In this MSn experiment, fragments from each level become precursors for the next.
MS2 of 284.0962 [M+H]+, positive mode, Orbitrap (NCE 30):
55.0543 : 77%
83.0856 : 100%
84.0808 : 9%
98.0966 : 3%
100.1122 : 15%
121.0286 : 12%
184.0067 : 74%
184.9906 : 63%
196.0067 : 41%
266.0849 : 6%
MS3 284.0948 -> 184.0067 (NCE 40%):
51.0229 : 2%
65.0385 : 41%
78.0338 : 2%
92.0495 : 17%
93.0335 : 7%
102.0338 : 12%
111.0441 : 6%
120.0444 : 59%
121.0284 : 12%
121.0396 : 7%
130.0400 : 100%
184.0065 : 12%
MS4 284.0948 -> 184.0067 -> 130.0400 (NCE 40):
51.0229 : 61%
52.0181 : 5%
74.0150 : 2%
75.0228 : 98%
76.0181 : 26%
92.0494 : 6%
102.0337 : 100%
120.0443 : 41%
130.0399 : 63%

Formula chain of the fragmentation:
C13H18NO4S+ -(C6H12O)-> C7H6NO3S+
Question: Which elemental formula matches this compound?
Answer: C13H17NO4S
Question: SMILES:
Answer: CC1CCCCN1S(=O)(=O)c1ccccc1C(=O)O
